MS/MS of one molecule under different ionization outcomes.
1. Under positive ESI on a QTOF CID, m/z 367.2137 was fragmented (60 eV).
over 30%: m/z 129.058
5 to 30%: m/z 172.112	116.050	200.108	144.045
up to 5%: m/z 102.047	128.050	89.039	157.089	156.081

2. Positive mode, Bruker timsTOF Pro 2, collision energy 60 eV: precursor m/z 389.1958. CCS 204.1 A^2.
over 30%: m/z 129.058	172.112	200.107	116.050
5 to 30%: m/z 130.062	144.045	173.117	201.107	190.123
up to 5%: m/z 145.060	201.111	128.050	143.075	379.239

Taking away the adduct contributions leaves 366.2064 from 367.2137 as [M+H]+; 366.2066 from 389.1958 as [M+Na]+.
formula: C21H26N4O2
fragments: from the [M+Na]+ precursor, 200.107 C13H14NO+; 172.112 C12H14N+; 144.045 C9H6NO+; 129.058 C9H7N+; 116.050 C8H6N+
name: 4-[2-(5-methyl-1,2,4-oxadiazol-3-yl)piperidine-1-carbonyl]-1-(2-methylpropyl)-1H-indole
smiles: c1(C)nc(C2CCCCN2C(=O)c2cccc3c2ccn3CC(C)C)no1
